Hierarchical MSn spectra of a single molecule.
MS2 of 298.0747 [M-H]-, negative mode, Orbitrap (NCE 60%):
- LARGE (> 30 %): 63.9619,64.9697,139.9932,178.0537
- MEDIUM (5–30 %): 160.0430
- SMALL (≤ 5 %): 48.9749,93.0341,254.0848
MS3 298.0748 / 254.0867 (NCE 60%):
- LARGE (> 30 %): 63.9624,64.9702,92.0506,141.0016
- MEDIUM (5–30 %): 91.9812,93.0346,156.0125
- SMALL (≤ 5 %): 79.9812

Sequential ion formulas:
C13H16NO5S-, minus CO2 gives C12H16NO3S-
- Suggest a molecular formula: C13H17NO5S
- Canonical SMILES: O=C(O)c1ccc(S(=O)(=O)NCC2CCOCC2)cc1
